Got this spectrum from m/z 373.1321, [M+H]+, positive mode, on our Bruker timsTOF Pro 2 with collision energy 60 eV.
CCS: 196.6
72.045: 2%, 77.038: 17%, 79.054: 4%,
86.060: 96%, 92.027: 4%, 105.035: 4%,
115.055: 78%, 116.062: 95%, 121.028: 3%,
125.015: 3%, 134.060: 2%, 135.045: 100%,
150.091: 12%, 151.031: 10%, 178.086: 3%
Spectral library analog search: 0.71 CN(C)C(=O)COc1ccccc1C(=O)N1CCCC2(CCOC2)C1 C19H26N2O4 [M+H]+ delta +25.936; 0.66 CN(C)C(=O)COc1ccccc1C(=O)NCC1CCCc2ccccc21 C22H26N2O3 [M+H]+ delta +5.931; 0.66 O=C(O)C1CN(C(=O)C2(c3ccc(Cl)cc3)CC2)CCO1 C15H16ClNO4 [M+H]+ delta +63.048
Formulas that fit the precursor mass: C17H24O7S (+1.5 ppm), C20H21ClN2O3 (+2.0 ppm), C10H22ClFN8O2S (-2.9 ppm), C12H26Cl2N6OS (-4.7 ppm), C17H21FO8 (+7.5 ppm); 112 CHNOPSFCl formulas within 10 ppm
Composition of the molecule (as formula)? C20H21ClN2O3
Single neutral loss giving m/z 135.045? C12H15ClN2O
Translate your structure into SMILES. C(=O)(COc1ccccc1C(=O)NC1CC1c1ccc(Cl)cc1)N(C)C
Name: N-[(1R,2S)-2-(4-chlorophenyl)cyclopropyl]-2-[(dimethylcarbamoyl)methoxy]benzamide
